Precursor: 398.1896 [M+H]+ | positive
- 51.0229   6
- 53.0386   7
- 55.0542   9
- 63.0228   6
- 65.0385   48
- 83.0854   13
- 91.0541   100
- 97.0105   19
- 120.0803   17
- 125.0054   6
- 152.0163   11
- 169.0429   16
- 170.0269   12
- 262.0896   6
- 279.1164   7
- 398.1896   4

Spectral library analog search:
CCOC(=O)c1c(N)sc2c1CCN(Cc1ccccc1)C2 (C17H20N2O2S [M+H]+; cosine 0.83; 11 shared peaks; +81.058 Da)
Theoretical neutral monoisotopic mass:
397.1824
Give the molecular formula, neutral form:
C22H27N3O2S
Annotate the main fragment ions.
120.0803 C8H10N+, 91.0541 C7H7+, 65.0385 C5H5+
Diagnostic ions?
91.0541 = benzyl/tropylium
Substructures:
amide; tertiary amine; benzene ring; thiophene
Resolved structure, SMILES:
NC(=O)c1c(NC(=O)C2CCCCC2)sc2c1CCN(Cc1ccccc1)C2
MS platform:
Orbitrap ID-X, MSn scans merged into one pseudo-MS2
Energy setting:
stepped or merged NCE 20/30/40/60
